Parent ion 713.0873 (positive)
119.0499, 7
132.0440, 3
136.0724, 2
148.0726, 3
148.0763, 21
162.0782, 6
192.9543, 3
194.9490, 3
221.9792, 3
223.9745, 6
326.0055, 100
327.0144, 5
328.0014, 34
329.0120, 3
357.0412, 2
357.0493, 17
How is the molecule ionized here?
[2M+H]+
Neutral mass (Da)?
356.0398
Suggest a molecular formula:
C15H14ClFN2O3S
Write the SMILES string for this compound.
CNC(=O)c1cccc(CNS(=O)(=O)c2cccc(Cl)c2F)c1
Which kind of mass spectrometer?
Bruker timsTOF Pro 2
Energy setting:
60 eV
CCS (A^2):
245.5
